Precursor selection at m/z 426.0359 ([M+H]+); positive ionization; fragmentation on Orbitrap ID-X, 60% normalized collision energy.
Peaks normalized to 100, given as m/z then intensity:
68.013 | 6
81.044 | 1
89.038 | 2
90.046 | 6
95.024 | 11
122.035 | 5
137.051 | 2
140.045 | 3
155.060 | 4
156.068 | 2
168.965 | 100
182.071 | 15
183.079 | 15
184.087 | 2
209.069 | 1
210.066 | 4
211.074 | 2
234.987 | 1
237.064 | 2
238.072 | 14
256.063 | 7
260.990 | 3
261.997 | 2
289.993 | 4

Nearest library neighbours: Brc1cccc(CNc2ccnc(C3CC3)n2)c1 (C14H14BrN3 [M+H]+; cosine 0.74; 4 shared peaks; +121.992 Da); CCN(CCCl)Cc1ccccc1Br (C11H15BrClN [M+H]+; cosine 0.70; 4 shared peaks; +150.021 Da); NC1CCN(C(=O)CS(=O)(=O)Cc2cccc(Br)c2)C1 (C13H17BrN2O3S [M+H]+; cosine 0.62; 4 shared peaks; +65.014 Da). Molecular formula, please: C19H13BrFN5O. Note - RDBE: 15. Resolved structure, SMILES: Fc1ccccc1-c1noc(-c2cncnc2NCc2ccccc2Br)n1.
